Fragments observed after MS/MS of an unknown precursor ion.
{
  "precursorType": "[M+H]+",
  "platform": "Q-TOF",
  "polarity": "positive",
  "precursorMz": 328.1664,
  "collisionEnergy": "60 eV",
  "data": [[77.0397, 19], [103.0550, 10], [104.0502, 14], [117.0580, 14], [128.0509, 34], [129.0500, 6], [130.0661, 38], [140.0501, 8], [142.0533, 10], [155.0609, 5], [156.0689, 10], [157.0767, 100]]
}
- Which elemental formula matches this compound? C18H21N3O3
- Can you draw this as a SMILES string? O=C(O)CN(C(=O)CCc1cnn(-c2ccccc2)c1)C1CCC1
- Name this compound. 2-[N-cyclobutyl-3-(1-phenyl-1H-pyrazol-4-yl)propanamido]acetic acid
